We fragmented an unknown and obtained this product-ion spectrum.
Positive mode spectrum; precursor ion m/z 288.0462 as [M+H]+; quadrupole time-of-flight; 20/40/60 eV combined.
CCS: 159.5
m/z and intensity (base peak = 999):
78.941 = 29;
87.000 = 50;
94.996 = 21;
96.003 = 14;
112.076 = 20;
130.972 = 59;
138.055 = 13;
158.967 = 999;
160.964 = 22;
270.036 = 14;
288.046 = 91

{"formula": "C12H14ClNO3S", "groups": "carboxylic acid, amide, pyrrolidine, thiophene, aryl chloride", "smiles": "c1(C(=O)N2CC(C)C(C(=O)O)C2)scc(C)c1Cl"}
